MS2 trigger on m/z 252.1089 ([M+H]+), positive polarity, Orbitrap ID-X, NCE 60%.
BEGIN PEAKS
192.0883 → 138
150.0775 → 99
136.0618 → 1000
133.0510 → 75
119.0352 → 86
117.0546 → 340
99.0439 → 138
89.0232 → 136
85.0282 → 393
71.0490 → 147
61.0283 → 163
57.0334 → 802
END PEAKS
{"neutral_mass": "251.1018", "formula": "C10H13N5O3", "fragments": "136.0618 C5H6N5+; 85.0282 C4H5O2+; 57.0334 C3H5O+", "class": "Organoheterocyclic compounds > Imidazopyrimidines > Purines and purine derivatives", "smiles": "COC(=O)C(O)CCn1cnc2c(N)ncnc21"}
